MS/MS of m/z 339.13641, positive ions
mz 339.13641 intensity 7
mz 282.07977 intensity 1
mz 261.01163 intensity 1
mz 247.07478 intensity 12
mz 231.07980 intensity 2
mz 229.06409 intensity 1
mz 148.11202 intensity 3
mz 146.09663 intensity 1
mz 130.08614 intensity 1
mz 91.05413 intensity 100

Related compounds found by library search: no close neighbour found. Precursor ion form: [M+H]+. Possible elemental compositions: C17H23FN2S2 (+1.4 ppm), C15H24ClFO5 (-1.5 ppm), C16H22N2O4S (-2.6 ppm), C14H16F2N6O2 (-3.4 ppm); 36 CHNOPSFCl formulas within 5 ppm. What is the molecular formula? C16H22N2O4S. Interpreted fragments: 247.07478 C9H15N2O4S+; 91.05413 C7H7+. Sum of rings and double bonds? 7. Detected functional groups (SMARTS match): carboxylic acid; sulfonamide; benzene ring; piperidine. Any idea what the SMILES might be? O=C(O)C1CCCN(S(=O)(=O)N(Cc2ccccc2)C2CC2)C1. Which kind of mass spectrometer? Orbitrap ID-X. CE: NCE 15%.
